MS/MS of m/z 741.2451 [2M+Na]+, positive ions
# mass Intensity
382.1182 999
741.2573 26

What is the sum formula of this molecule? C18H18FN3O4
MS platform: Bruker timsTOF Pro 2
Energy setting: 20 eV
CCS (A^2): 243.4
